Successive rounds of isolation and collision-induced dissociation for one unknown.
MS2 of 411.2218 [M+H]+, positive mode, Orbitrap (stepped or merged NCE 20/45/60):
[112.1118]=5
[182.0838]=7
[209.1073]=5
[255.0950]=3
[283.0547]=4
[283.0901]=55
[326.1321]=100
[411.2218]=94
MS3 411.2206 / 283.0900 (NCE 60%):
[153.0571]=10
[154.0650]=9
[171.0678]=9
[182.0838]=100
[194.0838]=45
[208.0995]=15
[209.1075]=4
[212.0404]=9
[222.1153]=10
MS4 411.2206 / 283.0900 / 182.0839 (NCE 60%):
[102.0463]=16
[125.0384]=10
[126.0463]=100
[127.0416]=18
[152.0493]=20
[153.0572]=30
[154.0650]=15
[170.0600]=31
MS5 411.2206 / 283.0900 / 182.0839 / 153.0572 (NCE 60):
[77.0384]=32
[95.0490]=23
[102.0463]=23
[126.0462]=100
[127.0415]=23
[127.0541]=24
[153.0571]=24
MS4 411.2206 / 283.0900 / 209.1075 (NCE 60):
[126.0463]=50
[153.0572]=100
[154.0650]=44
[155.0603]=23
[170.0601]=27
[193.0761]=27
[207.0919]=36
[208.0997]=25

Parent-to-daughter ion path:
C23H31N4OS+, minus C7H16N2 gives C16H15N2OS+, minus C4H5OS gives C12H10N2+, minus CH3N gives C11H7N+
C23H31N4OS+, minus C7H16N2 gives C16H15N2OS+, minus C2H2OS gives C14H13N2+
Question: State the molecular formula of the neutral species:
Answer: C23H30N4OS
Question: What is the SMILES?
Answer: O=C(NCCN1CCCCC1)c1ccc(-c2ccc(N3CCSCC3)nc2)cc1
Question: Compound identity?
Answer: N-[2-(PIPERIDIN-1-YL)ETHYL]-4-[6-(THIOMORPHOLIN-4-YL)PYRIDIN-3-YL]BENZAMIDE
